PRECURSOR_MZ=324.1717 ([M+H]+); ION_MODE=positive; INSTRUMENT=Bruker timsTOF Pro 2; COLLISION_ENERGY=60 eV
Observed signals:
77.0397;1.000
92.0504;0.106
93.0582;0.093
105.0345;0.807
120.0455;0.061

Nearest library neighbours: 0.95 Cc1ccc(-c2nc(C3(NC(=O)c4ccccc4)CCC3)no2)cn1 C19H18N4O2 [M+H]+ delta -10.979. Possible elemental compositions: C14H24F3N3S (+0.4 ppm), C19H21N3O2 (+3.2 ppm), C9H19F2N9O2 (+4.5 ppm), C16H25ClF3N (+5.1 ppm), C15H27ClFNO3 (-6.0 ppm); 27 CHNOPSFCl formulas within 10 ppm. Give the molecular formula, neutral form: C19H21N3O2. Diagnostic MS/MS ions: 105.0345 = benzoyl, 77.0397 = phenyl. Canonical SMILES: O=C(Cc1cccnc1)N1CCCN(C(=O)c2ccccc2)CC1. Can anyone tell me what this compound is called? 1-(4-benzoyl-1,4-diazepan-1-yl)-2-(pyridin-3-yl)ethan-1-one.
